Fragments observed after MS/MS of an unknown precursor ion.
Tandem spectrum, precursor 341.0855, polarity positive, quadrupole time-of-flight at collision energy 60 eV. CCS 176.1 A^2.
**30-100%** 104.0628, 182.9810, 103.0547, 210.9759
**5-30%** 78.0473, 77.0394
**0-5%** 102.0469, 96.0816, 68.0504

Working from [M+H]+: M = 341.0855 - 1.0073 = 340.0782 Da.
Elemental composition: C15H21BrN2O2, -1.2 ppm, RDBE 6.
Interpretation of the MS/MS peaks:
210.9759 C9H8BrO+, loss of C6H14N2O
182.9810 C8H8Br+, loss of C7H14N2O2
104.0628 C8H8+, loss of C7H14BrN2O2
103.0547 C8H7+, loss of C7H15BrN2O2
78.0473 C6H6+, loss of C9H16BrN2O2
77.0394 C6H5+, loss of C9H17BrN2O2; phenyl
Which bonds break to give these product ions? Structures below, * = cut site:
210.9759 *C(=O)c1cc(C)c(Br)cc1C
182.9810 *c1cc(C)c(Br)cc1C
104.0628 *c1cc(C)c(*)cc1C
103.0547 *c1cc(C)c(*)cc1C
Record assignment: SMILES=Cc1cc(C(=O)NCC2CNCCCO2)c(C)cc1Br; formula=C15H21BrN2O2
Stereo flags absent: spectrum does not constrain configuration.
